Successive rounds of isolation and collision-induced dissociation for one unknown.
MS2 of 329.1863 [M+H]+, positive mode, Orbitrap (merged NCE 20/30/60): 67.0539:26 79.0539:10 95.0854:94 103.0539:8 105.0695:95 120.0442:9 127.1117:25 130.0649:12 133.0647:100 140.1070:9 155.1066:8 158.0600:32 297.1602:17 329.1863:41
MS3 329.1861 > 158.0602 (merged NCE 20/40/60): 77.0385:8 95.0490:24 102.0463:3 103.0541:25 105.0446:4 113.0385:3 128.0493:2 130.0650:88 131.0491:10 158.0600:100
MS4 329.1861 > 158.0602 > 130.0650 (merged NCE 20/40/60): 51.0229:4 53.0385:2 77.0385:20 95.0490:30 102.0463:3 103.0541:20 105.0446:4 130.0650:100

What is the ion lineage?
C19H25N2O3+ -(C9H17NO2)-> C10H8NO+ -(CO)-> C9H8N+
Formula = C19H24N2O3
Smiles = COCCC1(c2nc(C3CCOc4ccccc43)no2)CCCC1
